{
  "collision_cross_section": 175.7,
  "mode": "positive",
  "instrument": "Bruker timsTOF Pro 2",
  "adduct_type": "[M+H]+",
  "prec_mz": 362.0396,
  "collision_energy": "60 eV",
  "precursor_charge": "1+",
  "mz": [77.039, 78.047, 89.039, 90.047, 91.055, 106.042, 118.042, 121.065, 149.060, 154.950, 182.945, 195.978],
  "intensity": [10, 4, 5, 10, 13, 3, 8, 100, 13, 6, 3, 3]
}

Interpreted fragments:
149.060 C9H9O2+, 121.065 C8H9O+, 91.055 C7H7+
Interpret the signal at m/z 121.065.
C8H9O+
Which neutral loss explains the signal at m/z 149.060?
C8H8BrNO
What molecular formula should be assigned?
C17H16BrNO3
Degree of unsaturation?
10
Which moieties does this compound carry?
ester, amide, methoxy, benzene ring, aryl bromide
Elucidated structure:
COC(=O)c1ccc(CN(C)C(=O)c2ccccc2Br)cc1
